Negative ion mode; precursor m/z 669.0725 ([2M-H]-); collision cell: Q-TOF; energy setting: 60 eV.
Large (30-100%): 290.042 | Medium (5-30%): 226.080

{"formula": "C13H15ClFNO4S", "precursor_ion": "C26H29Cl2F2N2O8S2-", "smiles": "O=C(O)CC1CCCCN1S(=O)(=O)c1cc(F)cc(Cl)c1", "name": "2-[1-(3-chloro-5-fluorobenzenesulfonyl)piperidin-2-yl]acetic acid"}
